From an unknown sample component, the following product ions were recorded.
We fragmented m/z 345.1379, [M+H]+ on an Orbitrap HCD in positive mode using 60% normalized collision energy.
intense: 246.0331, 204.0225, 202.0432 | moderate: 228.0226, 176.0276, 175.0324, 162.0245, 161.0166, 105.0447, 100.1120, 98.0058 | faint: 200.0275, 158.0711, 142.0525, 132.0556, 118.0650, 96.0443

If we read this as [M+H]+, the neutral should be 345.1379 - 1.0073 = 344.1306 Da.
Mass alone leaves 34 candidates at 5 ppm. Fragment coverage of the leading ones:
C17H20N4O2S -0.2 ppm, 100%
C11H19F3N4O5 -0.4 ppm, 90%
C16H22ClFN2O3 +0.9 ppm, 83%
C10H17FN10OS +4.3 ppm, 80%
Result: C17H20N4O2S explains the most MS/MS signal at -0.2 ppm, RDBE 10.
Top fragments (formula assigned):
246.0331 C11H8N3O2S+, loss of C6H13N
204.0225 C9H6N3OS+, loss of C8H15NO
202.0432 C10H8N3S+, loss of C7H13NO2
161.0166 C8H5N2S+, loss of C9H16N2O2
100.1120 C6H14N+, loss of C11H7N3O2S
Cleaved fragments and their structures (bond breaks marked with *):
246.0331 *C(=O)c1snc(-c2ccccn2)c1NC(C)=O
161.0166 *c1snc(-c2ccccn2)c1*
100.1120 *N1CCC(C)CC1
These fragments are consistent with N-[5-(4-METHYLPIPERIDINE-1-CARBONYL)-3-(PYRIDIN-2-YL)-1,2-THIAZOL-4-YL]ACETAMIDE, C17H20N4O2S (CC(=O)Nc1c(-c2ccccn2)nsc1C(=O)N1CCC(C)CC1).
